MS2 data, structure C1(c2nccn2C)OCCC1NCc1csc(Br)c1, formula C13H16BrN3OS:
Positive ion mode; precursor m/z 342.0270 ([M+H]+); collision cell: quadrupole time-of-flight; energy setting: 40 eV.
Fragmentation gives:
- INTENSE (over 30%): 174.921
- MODERATE (5 to 30%): 95.061 96.003 123.092 151.087 268.975
- FAINT (up to 5%): 123.056 135.092 148.087 153.102
